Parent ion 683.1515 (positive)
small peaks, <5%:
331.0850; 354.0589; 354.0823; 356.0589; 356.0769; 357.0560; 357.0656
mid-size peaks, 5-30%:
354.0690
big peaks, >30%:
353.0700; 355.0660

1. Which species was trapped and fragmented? [2M+Na]+
2. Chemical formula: C14H19ClN2O3S
3. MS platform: Bruker timsTOF Pro 2
4. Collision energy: 20 eV
5. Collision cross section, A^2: 243.8
